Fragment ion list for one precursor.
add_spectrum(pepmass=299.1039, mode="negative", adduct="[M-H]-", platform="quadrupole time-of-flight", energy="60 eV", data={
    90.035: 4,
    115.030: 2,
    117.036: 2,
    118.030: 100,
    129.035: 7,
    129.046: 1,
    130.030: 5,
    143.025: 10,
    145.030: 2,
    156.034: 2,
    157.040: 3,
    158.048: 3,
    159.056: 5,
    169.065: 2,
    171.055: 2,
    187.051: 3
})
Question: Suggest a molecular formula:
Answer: C16H16N2O4
Question: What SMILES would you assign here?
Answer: O=C(OCC1CCC1)c1cc(-c2ccc3c(c2)OCO3)n[nH]1
